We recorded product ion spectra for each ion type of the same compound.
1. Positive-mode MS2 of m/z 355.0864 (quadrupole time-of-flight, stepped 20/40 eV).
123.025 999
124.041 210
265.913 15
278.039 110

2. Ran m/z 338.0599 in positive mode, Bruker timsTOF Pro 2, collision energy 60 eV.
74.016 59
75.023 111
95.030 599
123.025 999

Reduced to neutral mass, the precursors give 337.0526 from 355.0864 as [M+NH4]+, 337.0526 from 338.0599 as [M+H]+.
Neutral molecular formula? C16H13ClFNO4. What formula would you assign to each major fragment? from the [M+NH4]+ precursor, 278.039 C14H10ClFNO2+, 123.025 C7H4FO+. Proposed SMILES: COC(=O)COc1ccc(NC(=O)c2ccccc2F)cc1Cl.
